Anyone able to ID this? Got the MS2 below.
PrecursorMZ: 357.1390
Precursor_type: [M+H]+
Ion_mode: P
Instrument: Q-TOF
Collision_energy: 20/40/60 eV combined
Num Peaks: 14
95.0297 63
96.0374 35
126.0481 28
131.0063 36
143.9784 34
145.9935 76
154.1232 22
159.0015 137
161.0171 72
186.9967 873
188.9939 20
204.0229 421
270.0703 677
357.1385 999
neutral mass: 356.1303
precursor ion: C17H23ClFN2O3+
formula: C17H22ClFN2O3
rdbe: 7
smiles: COc1cc(Cl)c(F)c(C(=O)NC2CCCC2N2CCC(O)C2)c1
